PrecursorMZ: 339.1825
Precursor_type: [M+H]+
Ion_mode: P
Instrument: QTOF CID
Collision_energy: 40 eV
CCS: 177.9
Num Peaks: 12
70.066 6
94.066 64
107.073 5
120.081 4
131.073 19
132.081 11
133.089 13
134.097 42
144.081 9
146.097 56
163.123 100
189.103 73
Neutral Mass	338.1743
Fragments	189.103 C11H13N2O+, 163.123 C10H15N2+, 146.097 C10H12N+, 134.097 C9H12N+, 94.066 C6H8N+
Diagnostic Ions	70.066 = pyrrolinium (proline/pyrrolidine immonium)
Formula	C19H22N4O2
Smiles	Cc1cccc(C2CCCN2C(=O)NCc2ccc(C(N)=O)cc2)n1
Name	N-[(4-carbamoylphenyl)methyl]-2-(6-methylpyridin-2-yl)pyrrolidine-1-carboxamide
